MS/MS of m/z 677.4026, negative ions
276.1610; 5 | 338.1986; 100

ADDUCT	[2M-H]-
NEUTRAL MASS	339.2046
FORMULA	C18H29NO5
FRAGMENTS	338.1986 C18H28NO5-, 276.1610 C16H22NO3-
GROUPS	carboxylic acid; amide; alcohol
SMILES	C1CC2(C(=O)O)CCC1(C(=O)NCC1(OCCO)CCCC1)CC2
INSTRUMENT	Bruker timsTOF Pro 2
COLLISION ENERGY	60 eV
CCS	278.6
